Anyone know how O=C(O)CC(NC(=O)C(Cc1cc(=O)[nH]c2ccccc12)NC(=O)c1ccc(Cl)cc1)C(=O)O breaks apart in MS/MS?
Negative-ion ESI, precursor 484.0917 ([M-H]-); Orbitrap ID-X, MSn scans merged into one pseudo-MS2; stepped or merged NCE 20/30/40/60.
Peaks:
strong (>30%): 41.9982 [CNO-] 88.0401 [C3H6NO2-] 213.0659 [C12H9N2O2-] 170.0604 [C11H8NO-] 132.0297 [C4H6NO4-] 71.0135 [C3H3O2-]
medium (5-30%): 142.0657 [C10H8N-] 115.0032 [C4H3O4-]
